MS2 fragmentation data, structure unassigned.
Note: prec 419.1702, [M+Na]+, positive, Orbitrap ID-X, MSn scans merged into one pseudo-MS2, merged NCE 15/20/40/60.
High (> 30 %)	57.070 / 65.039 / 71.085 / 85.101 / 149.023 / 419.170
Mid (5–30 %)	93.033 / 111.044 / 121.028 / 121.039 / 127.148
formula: C21H24N4O4
groups: ester; amide; benzene ring; indole; piperidine
smiles: CCOC(=O)C1CCCN(C(=O)Cn2ccc3ccc(-c4nnc(C)o4)cc32)C1
name: ETHYL 1-{2-[6-(5-METHYL-1,3,4-OXADIAZOL-2-YL)-1H-INDOL-1-YL]ACETYL}PIPERIDINE-3-CARBOXYLATE
